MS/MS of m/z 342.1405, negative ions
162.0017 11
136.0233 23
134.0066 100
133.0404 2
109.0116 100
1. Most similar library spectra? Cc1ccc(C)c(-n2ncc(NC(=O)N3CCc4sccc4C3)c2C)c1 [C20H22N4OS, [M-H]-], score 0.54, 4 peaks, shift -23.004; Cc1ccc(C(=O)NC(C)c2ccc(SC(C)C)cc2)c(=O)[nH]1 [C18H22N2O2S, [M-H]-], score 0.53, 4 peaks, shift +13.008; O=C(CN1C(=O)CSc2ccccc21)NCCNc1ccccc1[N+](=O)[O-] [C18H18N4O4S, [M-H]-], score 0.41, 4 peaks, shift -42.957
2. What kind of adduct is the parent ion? [M-H]-
3. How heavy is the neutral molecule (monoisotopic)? 343.1467
4. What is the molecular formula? C17H21N5OS
5. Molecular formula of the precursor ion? C17H20N5OS-
6. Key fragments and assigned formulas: 162.0017 C8H4NOS-, 136.0233 C7H6NS-, 134.0066 C7H4NS-, 109.0116 C6H5S-
7. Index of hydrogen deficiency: 10
8. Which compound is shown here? 1-(3,4-dihydro-2H-1-benzothiopyran-4-yl)-3-methyl-3-({5H,6H,7H-pyrrolo[2,1-c][1,2,4]triazol-3-yl}methyl)urea
9. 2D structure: CN(Cc1nnc2n1CCC2)C(=O)NC1CCSc2ccccc21
10. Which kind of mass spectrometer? Bruker timsTOF Pro 2
11. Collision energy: 60 eV
12. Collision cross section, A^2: 179.7
